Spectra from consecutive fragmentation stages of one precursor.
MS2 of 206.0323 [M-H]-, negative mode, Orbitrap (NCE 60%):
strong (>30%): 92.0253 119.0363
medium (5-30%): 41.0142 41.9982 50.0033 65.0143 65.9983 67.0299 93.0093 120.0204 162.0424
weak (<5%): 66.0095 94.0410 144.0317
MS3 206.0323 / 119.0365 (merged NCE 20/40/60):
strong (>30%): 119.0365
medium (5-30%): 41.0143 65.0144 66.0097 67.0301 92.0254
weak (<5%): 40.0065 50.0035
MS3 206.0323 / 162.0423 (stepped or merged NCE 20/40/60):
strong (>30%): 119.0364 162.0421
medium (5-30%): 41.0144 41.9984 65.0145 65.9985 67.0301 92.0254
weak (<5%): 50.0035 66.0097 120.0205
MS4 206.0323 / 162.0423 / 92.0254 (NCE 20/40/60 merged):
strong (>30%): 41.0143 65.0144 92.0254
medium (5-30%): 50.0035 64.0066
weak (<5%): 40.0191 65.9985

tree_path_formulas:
C7H4N5O3-, minus C2HNO3 gives C5H3N4-
C7H4N5O3-, minus CO2 gives C6H4N5O-
- Assigned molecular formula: C7H5N5O3
- Identify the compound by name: pterin-6-carboxylic acid
- Annotated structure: Nc1nc(=O)c2nc(C(=O)O)cnc2[nH]1
